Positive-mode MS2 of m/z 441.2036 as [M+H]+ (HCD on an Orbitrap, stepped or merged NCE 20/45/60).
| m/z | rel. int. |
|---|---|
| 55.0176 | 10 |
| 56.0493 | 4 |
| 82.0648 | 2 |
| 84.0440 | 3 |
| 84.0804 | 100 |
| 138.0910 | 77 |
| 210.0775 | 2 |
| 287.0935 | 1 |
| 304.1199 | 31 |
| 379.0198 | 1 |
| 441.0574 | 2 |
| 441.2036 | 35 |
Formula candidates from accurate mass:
C25H24N6O2 (+0.6 ppm), C15H30F5N4O3P (-2.8 ppm), C20H24F4N6O (+3.5 ppm); 80 CHNOPSFCl formulas within 5 ppm
Provide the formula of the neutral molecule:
C25H24N6O2
Assign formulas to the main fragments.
304.1199 C17H14N5O+, 138.0910 C8H12NO+, 84.0804 C5H10N+, 56.0493 C3H6N+, 55.0176 C3H3O+
Key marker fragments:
84.0804 = tetrahydropyridinium (piperidine type)
Compound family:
Diphenylethers
Top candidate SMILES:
c1cc(-c2nn(C3CCCN(C(=O)C=C)C3)c3ncnc(N)c23)ccc1Oc1ccccc1
Library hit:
Ibrutinib
